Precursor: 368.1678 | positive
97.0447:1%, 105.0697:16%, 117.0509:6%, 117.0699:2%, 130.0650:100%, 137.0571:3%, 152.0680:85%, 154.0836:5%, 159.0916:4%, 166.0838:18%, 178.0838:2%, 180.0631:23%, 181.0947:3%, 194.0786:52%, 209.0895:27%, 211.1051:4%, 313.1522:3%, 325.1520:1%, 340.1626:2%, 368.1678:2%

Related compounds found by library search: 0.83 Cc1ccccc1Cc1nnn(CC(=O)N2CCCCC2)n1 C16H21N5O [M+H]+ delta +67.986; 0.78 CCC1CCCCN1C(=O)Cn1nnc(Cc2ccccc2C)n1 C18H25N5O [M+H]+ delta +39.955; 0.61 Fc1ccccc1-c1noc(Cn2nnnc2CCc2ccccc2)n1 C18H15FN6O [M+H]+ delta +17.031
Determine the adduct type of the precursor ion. [M+H]+
Which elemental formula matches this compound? C17H20F3N5O
Best-matching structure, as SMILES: Cc1ccc(Cc2nnn(CC(=O)N3CCCC(C(F)(F)F)C3)n2)cc1
MS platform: Orbitrap ID-X
Which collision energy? 30% (normalized)
